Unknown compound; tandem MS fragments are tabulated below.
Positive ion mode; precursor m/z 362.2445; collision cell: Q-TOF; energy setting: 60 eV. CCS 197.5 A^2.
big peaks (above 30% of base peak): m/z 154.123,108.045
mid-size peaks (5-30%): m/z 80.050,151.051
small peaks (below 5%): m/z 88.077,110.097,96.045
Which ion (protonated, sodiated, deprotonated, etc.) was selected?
[M+H]+
What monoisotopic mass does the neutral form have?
361.2365
Label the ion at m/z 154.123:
C9H16NO+
Neutral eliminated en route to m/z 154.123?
C11H16N2O2
What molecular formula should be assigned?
C20H31N3O3
How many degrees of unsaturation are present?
7
Which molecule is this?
2-[1-(morpholin-4-yl)cyclopentyl]-N-{[6-(propan-2-yloxy)pyridin-3-yl]methyl}acetamide
Give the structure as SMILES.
CC(C)Oc1ccc(CNC(=O)CC2(N3CCOCC3)CCCC2)cn1
